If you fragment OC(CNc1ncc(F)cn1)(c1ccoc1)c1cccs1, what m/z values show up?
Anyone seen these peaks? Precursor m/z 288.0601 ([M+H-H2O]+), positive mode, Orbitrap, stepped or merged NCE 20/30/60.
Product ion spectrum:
Large at m/z 147.0260 [C9H7S+],174.0372 [C10H8NS+],175.0213 [C10H7OS+],260.0649 [C13H11FN3S+],288.0601 [C14H11FN3OS+].
Medium at m/z 97.0104 [C5H5S+],103.0538,115.0298,176.0618 [C9H7FN3+],243.0385,245.0414,270.0494 [C14H9FN3S+].
